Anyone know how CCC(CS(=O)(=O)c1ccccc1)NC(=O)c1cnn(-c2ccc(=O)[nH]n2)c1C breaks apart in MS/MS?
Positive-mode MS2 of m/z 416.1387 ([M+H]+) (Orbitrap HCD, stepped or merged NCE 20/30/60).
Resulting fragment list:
146.0472 <10>,
148.0503 <21>,
177.0771 <3> = C8H9N4O+,
203.0563 <100> = C9H7N4O2+
